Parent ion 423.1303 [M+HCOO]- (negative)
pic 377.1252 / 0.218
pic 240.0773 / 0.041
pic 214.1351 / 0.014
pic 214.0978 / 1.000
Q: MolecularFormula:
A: C20H18N4O4
Q: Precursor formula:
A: C21H19N4O6-
Q: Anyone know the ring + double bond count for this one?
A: 14
Q: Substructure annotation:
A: urea, benzene ring, pyrimidine
Q: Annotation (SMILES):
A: O=C(Nc1ccc2c(c1)OCO2)Nc1ccc2nc3n(c(=O)c2c1)CCCC3
Q: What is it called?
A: 3-(2H-1,3-BENZODIOXOL-5-YL)-1-{11-OXO-6H,7H,8H,9H,11H-PYRIDO[2,1-B]QUINAZOLIN-2-YL}UREA
Q: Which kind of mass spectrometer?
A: Orbitrap ID-X
Q: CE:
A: 20% (normalized)
